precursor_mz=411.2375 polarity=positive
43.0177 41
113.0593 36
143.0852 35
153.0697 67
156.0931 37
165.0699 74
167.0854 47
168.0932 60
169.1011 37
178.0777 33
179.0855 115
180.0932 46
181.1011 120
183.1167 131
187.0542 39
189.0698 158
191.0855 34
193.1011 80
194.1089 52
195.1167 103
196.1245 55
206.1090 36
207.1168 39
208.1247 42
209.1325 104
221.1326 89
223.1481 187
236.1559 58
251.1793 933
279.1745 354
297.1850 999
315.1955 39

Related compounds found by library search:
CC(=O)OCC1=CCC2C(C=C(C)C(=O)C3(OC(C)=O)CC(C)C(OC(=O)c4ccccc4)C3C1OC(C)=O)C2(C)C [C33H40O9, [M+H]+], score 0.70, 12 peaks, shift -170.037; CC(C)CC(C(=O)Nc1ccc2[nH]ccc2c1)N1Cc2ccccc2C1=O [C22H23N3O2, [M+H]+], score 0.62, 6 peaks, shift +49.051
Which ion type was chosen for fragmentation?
[M+H]+
Which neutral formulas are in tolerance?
C22H34O7 (-0.6 ppm), C19H34F3N2O2P (-1.9 ppm), C23H38O2S2 (-2.7 ppm), C23H35FO3S (+2.8 ppm), C20H40Cl2N2S (+3.2 ppm); 35 CHNOPSFCl formulas within 5 ppm
Chemical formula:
C22H34O7
What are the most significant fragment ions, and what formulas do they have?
315.1955 C20H27O3+; 297.1850 C20H25O2+; 156.0931 C12H12+; 113.0593 C6H9O2+; 43.0177 C2H3O+
2D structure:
CC(=O)OC1CC23CC(C)(O)C(CCC2C(C)(O)C2C4OC4C(C)(C)C12O)C3O
What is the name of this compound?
Rhodojaponin II
Genus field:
Rhododendron
Which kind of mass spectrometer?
Orbitrap ID-X, MSn scans merged into one pseudo-MS2
Energy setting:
NCE 20/30/40/60 merged
